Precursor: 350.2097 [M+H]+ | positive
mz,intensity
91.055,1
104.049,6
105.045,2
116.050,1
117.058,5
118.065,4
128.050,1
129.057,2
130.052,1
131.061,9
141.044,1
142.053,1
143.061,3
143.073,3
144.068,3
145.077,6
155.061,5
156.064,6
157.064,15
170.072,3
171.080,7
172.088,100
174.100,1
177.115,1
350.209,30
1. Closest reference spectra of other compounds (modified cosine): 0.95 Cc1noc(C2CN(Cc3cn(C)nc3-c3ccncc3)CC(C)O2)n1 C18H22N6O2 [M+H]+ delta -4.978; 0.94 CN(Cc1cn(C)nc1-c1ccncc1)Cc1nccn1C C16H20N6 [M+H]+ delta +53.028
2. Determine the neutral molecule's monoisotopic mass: 349.2015
3. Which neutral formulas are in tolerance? C17H32ClNO4 (+1.3 ppm), C21H26F3N (+2.0 ppm), C19H23N7 (+2.7 ppm), C10H26F3N7O3 (-7.2 ppm), C12H28N7O3P (+9.4 ppm); 27 CHNOPSFCl formulas within 10 ppm
4. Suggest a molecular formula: C19H23N7
5. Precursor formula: C19H24N7+
6. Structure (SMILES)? Cn1cc(CNC2CCCN(c3cccnn3)C2)c(-c2ccncc2)n1
7. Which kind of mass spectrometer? Bruker timsTOF Pro 2
8. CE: stepped 20/40/60 eV
9. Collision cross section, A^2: 178.7
